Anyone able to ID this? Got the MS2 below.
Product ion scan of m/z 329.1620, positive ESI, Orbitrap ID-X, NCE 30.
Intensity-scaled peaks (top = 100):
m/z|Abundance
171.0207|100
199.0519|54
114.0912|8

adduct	[M+H]+
neutral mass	328.1554
precursor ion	C16H26ClN2O3+
fragments	199.0519 C10H12ClO2+, 171.0207 C8H8ClO2+, 114.0912 C6H12NO+
formula	C16H25ClN2O3
rdbe	5
groups	methoxy, secondary amine, tertiary amine, benzene ring, morpholine, aryl chloride
smiles	c1(Cl)cc(CNCCN2CCOCC2)cc(OC)c1OCC
